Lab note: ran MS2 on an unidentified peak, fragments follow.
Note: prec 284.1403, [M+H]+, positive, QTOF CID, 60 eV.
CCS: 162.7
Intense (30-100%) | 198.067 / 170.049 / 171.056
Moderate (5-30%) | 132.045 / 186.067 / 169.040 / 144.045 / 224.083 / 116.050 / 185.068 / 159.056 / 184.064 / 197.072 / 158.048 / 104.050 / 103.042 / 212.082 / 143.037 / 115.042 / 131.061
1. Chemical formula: C16H17N3O2
2. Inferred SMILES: n1cnc(N2CCCC(CO)C2)c2oc3ccccc3c12
